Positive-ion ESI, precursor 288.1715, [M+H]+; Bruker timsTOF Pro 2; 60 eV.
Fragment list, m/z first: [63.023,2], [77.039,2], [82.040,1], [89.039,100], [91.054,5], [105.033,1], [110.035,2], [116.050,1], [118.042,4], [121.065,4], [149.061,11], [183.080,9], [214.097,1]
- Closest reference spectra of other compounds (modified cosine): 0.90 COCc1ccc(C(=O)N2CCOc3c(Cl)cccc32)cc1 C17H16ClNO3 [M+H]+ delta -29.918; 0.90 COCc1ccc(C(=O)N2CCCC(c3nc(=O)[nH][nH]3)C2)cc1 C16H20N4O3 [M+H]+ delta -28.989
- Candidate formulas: C9H21N9S (+0.6 ppm), C14H26NO3P (-2.8 ppm), C16H21N3O2 (+2.9 ppm); 15 CHNOPSFCl formulas within 10 ppm
- Molecular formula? C16H21N3O2
- Write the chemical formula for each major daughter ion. 149.061 C9H9O2+, 91.054 C7H7+, 89.039 C7H5+
- Characteristic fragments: 91.054 = benzyl/tropylium
- Can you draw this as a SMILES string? COCc1ccc(C(=O)Nc2ccnn2CC(C)C)cc1
